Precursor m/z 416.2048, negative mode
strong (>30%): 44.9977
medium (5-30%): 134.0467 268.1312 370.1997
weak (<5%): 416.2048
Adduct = [M+HCOO]-
Candidate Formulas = C18H25N7O2 (-1.0 ppm), C15H34NO7P (-1.9 ppm), C26H26FN (+4.5 ppm); 26 CHNOPSFCl formulas within 5 ppm
Formula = C18H25N7O2
Fragments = 370.1997 C18H24N7O2-, 268.1312 C13H14N7-, 134.0467 C5H4N5-
Neutral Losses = CH2O2 (formic acid from the adduct) to 370.1997
Smiles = CC(CO)(CO)Cn1cnc2c(N3CCCC(c4ccn[nH]4)C3)ncnc21
Instrument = Orbitrap ID-X
Collision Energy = merged NCE 15/20/60
